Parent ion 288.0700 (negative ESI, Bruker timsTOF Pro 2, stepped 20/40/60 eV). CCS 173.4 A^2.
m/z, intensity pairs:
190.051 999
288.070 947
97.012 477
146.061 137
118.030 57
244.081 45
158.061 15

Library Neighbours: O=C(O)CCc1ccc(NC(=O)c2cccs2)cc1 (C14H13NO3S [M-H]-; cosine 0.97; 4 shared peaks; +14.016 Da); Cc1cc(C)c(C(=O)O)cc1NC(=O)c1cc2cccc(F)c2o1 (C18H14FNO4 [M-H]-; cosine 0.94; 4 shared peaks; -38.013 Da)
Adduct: [M-H]-
Candidate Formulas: C15H15NO3S (0.0 ppm), C8H21ClN3O2PS (-2.7 ppm), C16H8FN5 (+3.1 ppm), C12H16FNO4S (-3.9 ppm); 38 CHNOPSFCl formulas within 10 ppm
Formula: C15H15NO3S
Precursor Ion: C15H14NO3S-
Fragments: 190.051 C10H8NO3-, 146.061 C9H8NO-, 97.012 C5H5S-
Smiles: Cc1ccc(C(=O)Nc2ccc(CCC(=O)O)cc2)s1
